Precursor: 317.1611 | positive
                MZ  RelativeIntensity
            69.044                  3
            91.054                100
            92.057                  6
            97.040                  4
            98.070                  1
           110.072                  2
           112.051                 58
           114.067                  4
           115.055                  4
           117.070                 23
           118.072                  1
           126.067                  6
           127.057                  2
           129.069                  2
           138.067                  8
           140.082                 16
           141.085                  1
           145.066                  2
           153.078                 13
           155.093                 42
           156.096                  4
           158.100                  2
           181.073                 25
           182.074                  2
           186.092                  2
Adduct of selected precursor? [M+H]+. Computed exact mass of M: 316.1535. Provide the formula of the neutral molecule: C16H20N4O3. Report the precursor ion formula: C16H21N4O3+. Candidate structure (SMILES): Cn1nc2n(c1=O)CCN(C(=O)C(O)CCc1ccccc1)C2. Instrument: Bruker timsTOF Pro 2. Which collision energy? 40 eV. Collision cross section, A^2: 164.1.
